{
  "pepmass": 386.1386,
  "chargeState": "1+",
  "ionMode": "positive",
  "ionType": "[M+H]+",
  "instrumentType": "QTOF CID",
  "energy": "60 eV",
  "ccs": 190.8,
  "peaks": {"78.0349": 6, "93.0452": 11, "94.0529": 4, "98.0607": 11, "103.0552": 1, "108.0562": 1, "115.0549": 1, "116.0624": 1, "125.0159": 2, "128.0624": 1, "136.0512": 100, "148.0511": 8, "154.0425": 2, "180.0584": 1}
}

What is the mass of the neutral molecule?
385.1306
What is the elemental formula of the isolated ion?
C19H21ClN5O2+
Label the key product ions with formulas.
148.0511 C7H6N3O+; 136.0512 C6H6N3O+; 98.0607 C5H8NO+; 94.0529 C5H6N2+; 93.0452 C5H5N2+; 78.0349 C5H4N+
Fragment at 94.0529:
C5H6N2+
Interpret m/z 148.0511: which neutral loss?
C12H15ClN2O
Deduce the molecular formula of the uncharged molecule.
C19H20ClN5O2
What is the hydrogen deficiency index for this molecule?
12
What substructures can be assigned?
amide; secondary amine; benzene ring; pyridine; piperazine; aryl chloride
Structural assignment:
O=C(CCn1nc2ccccn2c1=O)N1CCNCC1c1cccc(Cl)c1
